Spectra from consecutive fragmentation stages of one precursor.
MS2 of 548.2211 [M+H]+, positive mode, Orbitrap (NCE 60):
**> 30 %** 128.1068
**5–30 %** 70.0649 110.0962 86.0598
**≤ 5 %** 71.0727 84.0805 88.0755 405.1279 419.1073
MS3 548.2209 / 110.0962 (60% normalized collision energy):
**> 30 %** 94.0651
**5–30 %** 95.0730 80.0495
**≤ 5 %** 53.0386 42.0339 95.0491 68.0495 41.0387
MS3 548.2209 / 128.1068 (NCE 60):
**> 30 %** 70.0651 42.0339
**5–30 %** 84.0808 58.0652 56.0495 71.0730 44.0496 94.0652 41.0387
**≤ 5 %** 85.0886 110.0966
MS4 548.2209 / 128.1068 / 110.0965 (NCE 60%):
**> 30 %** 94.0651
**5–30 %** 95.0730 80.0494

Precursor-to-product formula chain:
C30H34N3O5S+, minus C23H22N2O5S gives C7H12N+
C30H34N3O5S+, minus C23H20N2O4S gives C7H14NO+, minus H2O gives C7H12N+
{"formula": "C30H33N3O5S", "smiles": "CC1CN(CC(=O)Nc2ccc3c(c2)Cc2cccc(-c4cc(=O)cc(N5CCOCC5)o4)c2S3)CC(C)O1"}
